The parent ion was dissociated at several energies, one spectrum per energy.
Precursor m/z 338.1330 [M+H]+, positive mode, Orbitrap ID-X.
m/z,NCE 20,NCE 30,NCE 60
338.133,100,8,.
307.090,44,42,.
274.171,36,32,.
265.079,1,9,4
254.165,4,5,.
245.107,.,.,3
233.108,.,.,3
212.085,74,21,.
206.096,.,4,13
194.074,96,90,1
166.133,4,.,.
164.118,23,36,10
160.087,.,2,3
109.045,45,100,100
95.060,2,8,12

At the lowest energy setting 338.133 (C16H21FN3O2S+) is the base peak; at the highest, 109.045 (C7H6F+) is.
{"formula": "C16H20FN3O2S", "smiles": "Cn1ccc(C2CCCN(S(=O)(=O)Cc3ccccc3F)C2)n1"}
